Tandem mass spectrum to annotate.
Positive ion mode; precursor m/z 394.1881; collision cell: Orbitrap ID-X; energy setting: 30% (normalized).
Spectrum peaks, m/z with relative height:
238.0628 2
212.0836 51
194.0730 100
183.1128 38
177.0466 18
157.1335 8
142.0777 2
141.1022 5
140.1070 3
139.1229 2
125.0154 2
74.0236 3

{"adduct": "[M+H]+", "fragments": "212.0836 C11H15ClNO+, 194.0730 C11H13ClN+, 183.1128 C9H15N2O2+, 177.0466 C11H10Cl+, 157.1335 C8H17N2O+", "diagnostic_ions": "125.0154 = chlorobenzyl", "formula": "C20H28ClN3O3", "rdbe": "8", "smiles": "CC(=O)N1CCC(CNC(=O)N2CCC(O)(Cc3cccc(Cl)c3)C2)CC1", "name": "N-[(1-acetylpiperidin-4-yl)methyl]-3-[(3-chlorophenyl)methyl]-3-hydroxypyrrolidine-1-carboxamide"}
